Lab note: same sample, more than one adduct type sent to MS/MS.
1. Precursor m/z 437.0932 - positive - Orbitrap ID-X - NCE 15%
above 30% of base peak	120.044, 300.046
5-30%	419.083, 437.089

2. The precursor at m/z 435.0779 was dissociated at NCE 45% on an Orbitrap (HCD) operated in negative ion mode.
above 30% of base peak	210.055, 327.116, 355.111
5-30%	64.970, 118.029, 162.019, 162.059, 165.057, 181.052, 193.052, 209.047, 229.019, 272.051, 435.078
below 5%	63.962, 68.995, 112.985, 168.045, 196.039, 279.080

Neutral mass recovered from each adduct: 436.0859 from 437.0932 as [M+H]+; 436.0852 from 435.0779 as [M-H]-.
Q: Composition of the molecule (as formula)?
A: C20H21ClN2O5S
Q: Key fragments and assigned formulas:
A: from the [M-H]- precursor, 355.111 C19H19N2O3S-, 210.055 C13H8NO2-, 162.059 C6H12NO2S-, 162.019 C8H4NO3-, 118.029 C7H4NO-
Q: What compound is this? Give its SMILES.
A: c1cccc(NC(=O)c2cc(S(=O)(=O)N3CCCCCC3)ccc2Cl)c1C(=O)O
